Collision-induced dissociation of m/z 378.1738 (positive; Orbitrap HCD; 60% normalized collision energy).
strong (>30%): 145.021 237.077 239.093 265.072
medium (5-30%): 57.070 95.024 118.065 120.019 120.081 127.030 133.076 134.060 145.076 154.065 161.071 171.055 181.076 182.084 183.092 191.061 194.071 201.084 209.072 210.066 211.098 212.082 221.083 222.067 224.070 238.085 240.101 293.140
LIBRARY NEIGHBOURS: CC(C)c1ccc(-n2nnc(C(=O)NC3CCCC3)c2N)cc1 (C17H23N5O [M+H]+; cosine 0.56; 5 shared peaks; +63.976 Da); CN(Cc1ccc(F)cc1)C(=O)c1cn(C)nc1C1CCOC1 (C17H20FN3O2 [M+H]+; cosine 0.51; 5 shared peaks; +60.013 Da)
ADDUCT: [M+H]+
NEUTRAL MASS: 377.1663
FORMULA: C18H21F2N5O2
FRAGMENTS: 265.072 C14H9N4O2+, 201.084 C9H11F2N2O+, 171.055 C10H7N2O+, 145.021 C5H3F2N2O+, 134.060 C8H8NO+, 133.076 C8H9N2+, 118.065 C8H8N+, 57.070 C4H9+
SMILES: CC(C)Cn1ncc(C(=O)Nc2ccc3c(c2)CCN3C(N)=O)c1C(F)F
